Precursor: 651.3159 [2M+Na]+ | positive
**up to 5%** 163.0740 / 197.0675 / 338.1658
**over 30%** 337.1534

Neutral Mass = 314.1630
Formula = C18H22N2O3
Smiles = C(=O)(Cc1c[nH]c2ccccc12)NC1(CC(=O)OC)CCCC1
Instrument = Bruker timsTOF Pro 2
Collision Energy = 60 eV
Ccs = 249.9
